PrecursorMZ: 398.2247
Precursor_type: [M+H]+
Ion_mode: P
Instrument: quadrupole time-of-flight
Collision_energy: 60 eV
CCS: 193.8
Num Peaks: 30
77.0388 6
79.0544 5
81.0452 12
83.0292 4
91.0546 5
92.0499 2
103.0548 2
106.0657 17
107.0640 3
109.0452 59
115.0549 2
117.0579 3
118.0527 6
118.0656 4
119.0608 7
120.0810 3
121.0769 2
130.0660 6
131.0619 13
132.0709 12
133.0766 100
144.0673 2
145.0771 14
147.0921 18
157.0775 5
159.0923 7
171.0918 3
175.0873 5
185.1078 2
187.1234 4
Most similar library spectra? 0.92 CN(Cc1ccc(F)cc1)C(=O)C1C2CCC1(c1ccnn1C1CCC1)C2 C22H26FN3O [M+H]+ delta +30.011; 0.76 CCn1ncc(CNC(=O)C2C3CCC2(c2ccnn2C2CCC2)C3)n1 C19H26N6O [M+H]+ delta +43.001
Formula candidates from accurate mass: C18H31F4N3S (-0.1 ppm), C23H28FN3O2 (+2.2 ppm), C22H36ClNOS (-8.0 ppm); 56 CHNOPSFCl formulas within 10 ppm
Formula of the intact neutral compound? C23H28FN3O2
What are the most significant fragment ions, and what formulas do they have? 147.0921 C9H11N2+, 133.0766 C8H9N2+, 109.0452 C7H6F+
Annotation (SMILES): O=C(C1C2CCC1(c1ccnn1C1CCC1)C2)N(CCO)Cc1cccc(F)c1
